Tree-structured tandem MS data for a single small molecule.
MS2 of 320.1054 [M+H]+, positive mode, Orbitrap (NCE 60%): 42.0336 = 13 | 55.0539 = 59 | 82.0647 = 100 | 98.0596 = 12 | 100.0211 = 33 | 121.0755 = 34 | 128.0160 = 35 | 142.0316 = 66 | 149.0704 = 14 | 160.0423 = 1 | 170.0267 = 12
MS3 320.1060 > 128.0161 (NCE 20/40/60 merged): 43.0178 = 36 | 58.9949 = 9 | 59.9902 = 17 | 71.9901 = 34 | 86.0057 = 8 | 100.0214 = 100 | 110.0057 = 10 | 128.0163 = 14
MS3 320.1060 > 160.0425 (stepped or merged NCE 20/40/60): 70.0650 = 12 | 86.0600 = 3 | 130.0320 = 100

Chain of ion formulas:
C15H18N3O3S+ -(C10H12N2O2)-> C5H6NOS+
{"formula": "C15H17N3O3S", "smiles": "CC(=O)Nc1ccc(NC(=O)CSc2nc(C)c(C)o2)cc1"}
